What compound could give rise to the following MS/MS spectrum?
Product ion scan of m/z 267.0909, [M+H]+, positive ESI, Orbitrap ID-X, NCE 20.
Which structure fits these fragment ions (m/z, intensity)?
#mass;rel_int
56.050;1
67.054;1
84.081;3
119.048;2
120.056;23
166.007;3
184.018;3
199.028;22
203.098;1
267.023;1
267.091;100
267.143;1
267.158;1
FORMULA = C11H14N4O2S
NAME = N-[(1R,2R)-2-ethylcyclopropyl]imidazo[1,2-b]pyridazine-3-sulfonamide
SMILES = CCC1CC1NS(=O)(=O)c1cnc2cccnn12
